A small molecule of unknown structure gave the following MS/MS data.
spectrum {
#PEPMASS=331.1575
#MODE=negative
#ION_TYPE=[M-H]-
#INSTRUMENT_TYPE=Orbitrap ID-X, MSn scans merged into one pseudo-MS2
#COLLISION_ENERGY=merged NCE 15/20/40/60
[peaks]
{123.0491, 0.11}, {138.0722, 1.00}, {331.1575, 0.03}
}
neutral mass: 332.1649
fragments: 138.0722 C8H9FN-, 123.0491 C7H6FN-
formula: C17H21FN4O2
groups: urea; benzene ring; pyrazole; aryl fluoride
smiles: CCc1ccc(NC(=O)Nc2cnn(CC3CCCO3)c2)cc1F
